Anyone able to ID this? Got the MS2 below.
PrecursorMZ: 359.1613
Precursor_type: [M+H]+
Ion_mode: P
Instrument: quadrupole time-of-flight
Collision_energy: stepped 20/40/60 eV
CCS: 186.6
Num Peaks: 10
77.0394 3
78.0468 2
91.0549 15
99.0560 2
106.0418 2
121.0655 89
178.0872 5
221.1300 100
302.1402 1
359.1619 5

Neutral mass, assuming [M+H]+: 359.1613 - 1.0073 = 358.1540 Da.
Candidates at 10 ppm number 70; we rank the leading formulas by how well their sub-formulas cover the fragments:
C16H23FN2O6 0.0 ppm, 100%
C12H22N8O3S +1.3 ppm, 100%
C19H22N2O5 +3.2 ppm, 100%
Tie-break: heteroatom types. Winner C19H22N2O5 (+3.2 ppm, RDBE 10); runner-up C16H23FN2O6 needs more element kinds.
With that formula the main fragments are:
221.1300 C12H17N2O2+, loss of C7H6O3
178.0872 C10H12NO2+, loss of C9H11NO3
121.0655 C8H9O+, loss of C11H14N2O4
91.0549 C7H7+, loss of C12H16N2O5; benzyl/tropylium
77.0394 C6H5+, loss of C13H18N2O5; phenyl
So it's COc1cccc(CN(C)C(=O)NCCOc2ccc3c(c2)OCO3)c1, which fits C19H22N2O5.
